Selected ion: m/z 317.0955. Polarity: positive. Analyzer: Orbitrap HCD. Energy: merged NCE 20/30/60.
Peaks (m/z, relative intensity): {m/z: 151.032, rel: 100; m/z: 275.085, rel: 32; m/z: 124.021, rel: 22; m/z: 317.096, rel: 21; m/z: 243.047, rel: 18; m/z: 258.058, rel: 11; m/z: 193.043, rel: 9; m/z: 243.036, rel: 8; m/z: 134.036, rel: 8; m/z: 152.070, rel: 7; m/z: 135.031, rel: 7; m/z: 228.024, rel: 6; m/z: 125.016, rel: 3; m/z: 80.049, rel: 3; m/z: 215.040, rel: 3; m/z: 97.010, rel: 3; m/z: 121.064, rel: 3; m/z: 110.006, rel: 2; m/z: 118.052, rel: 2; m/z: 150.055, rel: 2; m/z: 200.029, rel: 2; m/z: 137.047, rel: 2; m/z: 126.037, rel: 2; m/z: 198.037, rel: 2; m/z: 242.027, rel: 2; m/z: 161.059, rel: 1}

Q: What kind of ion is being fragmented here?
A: [M+H]+
Q: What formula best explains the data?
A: C16H16N2O3S
Q: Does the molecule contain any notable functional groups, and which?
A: amide; phenol; methoxy; benzene ring; thiophene
Q: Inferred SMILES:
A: COc1ccc(C2CC(c3ccsc3)=NN2C(C)=O)cc1O
